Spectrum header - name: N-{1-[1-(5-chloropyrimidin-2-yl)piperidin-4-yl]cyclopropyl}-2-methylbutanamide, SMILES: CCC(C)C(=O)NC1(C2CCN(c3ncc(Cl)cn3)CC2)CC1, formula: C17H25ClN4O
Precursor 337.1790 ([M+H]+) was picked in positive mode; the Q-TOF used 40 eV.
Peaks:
"ProductMz","Height %"
"95.0859","7"
"107.0855","12"
"124.1125","34"
"130.0173","18"
"142.0171","23"
"180.0326","7"
"194.0485","47"
"208.0637","8"
"236.0957","100"
